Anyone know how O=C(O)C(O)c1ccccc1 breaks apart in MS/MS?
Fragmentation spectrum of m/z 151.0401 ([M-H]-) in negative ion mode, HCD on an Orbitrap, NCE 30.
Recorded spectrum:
* peak_mz=65.0391 height=43
* peak_mz=107.0497 height=36 id=C7H7O-
* peak_mz=109.0291 height=50
* peak_mz=135.0081 height=25
* peak_mz=151.0395 height=100 id=C8H7O3-
